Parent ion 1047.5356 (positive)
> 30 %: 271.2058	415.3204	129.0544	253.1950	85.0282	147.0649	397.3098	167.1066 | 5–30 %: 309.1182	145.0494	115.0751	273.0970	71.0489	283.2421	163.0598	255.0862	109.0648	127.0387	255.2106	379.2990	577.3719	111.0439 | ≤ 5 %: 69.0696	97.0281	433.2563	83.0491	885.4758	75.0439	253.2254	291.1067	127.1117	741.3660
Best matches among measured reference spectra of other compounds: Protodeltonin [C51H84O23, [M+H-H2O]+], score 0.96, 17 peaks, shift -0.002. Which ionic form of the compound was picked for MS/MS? [M+H-H2O]+. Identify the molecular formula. C51H84O23. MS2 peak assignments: 273.0970 C12H17O7+; 147.0649 C6H11O4+; 145.0494 C6H9O4+; 129.0544 C6H9O3+; 85.0282 C4H5O2+. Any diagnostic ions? 69.0696 = prenyl cation. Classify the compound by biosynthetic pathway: Terpenoids > Steroids > Furostane steroids. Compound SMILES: CC(CCC1(O)OC2CC3C4CC=C5CC(OC6OC(CO)C(O)C(OC7OC(CO)C(O)C(O)C7O)C6OC6OC(C)C(O)C(O)C6O)CCC5(C)C4CCC3(C)C2C1C)COC1OC(CO)C(O)C(O)C1O. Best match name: Protogracillin. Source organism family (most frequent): Dioscoreaceae. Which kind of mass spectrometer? Orbitrap ID-X. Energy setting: NCE 20%.
